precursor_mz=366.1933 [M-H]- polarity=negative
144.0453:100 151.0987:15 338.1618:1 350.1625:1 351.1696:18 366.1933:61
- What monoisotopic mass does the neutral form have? 367.2008
- Which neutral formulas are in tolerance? C16H30FNO7 (-0.1 ppm), C20H25N5O2 (-0.7 ppm), C15H26ClN9 (+1.7 ppm), C15H28F3N5S (-3.2 ppm); 17 CHNOPSFCl formulas within 5 ppm
- Identify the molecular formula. C20H25N5O2
- For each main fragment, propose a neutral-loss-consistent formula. 351.1696 C19H21N5O2-; 151.0987 C7H11N4-; 144.0453 C9H6NO-
- Structure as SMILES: CCn1cnnc1C1CCN(C(=O)Cc2c[nH]c3ccc(OC)cc23)CC1
- MS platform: Orbitrap ID-X
- CE: stepped or merged NCE 20/45/60
